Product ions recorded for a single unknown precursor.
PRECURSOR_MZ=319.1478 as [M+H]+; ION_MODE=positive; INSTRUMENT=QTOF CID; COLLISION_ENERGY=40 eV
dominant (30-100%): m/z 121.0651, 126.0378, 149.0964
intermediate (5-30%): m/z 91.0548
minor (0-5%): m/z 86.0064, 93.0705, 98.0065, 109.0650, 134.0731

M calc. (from [M+H]+): 319.1478 - 1.0073 = 318.1405 Da
Of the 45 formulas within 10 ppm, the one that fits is C17H22N2O2S (+1.0 ppm, RDBE 8).
Product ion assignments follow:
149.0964 C10H13O+, loss of C7H10N2OS
126.0378 C6H8NS+, loss of C11H15NO2
121.0651 C8H9O+, loss of C9H14N2OS
91.0548 C7H7+, loss of C10H16N2O2S; benzyl/tropylium
Fragment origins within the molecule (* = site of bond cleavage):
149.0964 *C(CC)c1ccc(OC)cc1
126.0378 *C(C)(C)c1nccs1
121.0651 *C(*)c1ccc(OC)cc1
Final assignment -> 2-(4-methoxyphenyl)-N-[2-(1,3-thiazol-2-yl)propan-2-yl]butanamide, C17H22N2O2S, CCC(C(=O)NC(C)(C)c1nccs1)c1ccc(OC)cc1
